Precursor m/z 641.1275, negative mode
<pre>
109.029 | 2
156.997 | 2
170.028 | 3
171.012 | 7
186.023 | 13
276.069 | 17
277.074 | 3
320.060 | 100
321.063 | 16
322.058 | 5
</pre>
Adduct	[2M-H]-
Neutral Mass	321.0671
Formula	C15H15NO5S
Smiles	COc1cccc(S(=O)(=O)NCc2ccc(C(=O)O)cc2)c1
Instrument	Bruker timsTOF Pro 2
Collision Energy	20/40/60 eV combined
Ccs	248.4
